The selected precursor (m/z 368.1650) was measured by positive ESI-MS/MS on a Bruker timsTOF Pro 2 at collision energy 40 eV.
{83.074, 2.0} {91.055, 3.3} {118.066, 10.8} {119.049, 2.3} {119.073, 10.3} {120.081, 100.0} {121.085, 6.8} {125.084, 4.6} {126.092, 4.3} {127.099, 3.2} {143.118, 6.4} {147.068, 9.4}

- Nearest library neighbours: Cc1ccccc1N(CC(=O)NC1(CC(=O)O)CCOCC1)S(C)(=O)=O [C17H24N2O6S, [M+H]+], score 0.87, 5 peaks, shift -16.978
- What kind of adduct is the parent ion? [M+H]+
- Calc. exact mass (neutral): 367.1566
- Possible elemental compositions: C10H22F5N7S (-0.1 ppm), C17H25N3O4S (+3.1 ppm), C12H23ClF5N5 (+4.1 ppm), C17H25F4NOS (-4.3 ppm), C14H26F5NO2S (-7.4 ppm); 69 CHNOPSFCl formulas within 10 ppm
- Determine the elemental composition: C17H25N3O4S
- Assign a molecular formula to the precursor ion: C17H26N3O4S+
- Exercise: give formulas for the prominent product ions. 147.068 C9H9NO+, 143.118 C7H15N2O+, 126.092 C7H12NO+, 125.084 C7H11NO+, 120.081 C8H10N+, 119.073 C8H9N+, 118.066 C8H8N+, 91.055 C7H7+
- Candidate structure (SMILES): CC(=O)N1CCC(NC(=O)CN(c2ccccc2C)S(C)(=O)=O)CC1
